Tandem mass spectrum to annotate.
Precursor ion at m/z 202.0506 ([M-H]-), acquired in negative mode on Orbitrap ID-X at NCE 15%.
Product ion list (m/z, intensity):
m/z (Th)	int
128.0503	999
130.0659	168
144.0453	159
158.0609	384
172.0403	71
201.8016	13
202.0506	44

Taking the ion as [M-H]-, the neutral mass is 202.0506 + 1.0073 = 203.0579 Da.
Q: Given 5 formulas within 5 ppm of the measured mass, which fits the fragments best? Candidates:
C9H11F2NS -0.7 ppm, 9%
C11H9NO3 -1.8 ppm, 100%
C6H10ClN5O +2.4 ppm, 0%
C5H10N5O2P +3.3 ppm, 65%
C6H9F4NO2 +4.6 ppm, 0%
Only C11H9NO3 explains m/z 130.0659, assigning it to C9H8N-; C5H10N5O2P does not.
Fragment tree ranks C11H9NO3 first (-1.8 ppm, RDBE 8).
So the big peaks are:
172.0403 C10H6NO2-, loss of formaldehyde (CH2O)
158.0609 C10H8NO-, loss of carbon dioxide (CO2)
144.0453 C9H6NO-, loss of C2H2O2
130.0659 C9H8N-, loss of C2O3
128.0503 C9H6N-, loss of C2H2O3
Answer: C11H9NO3, COc1c(C(=O)O)cnc2ccccc12
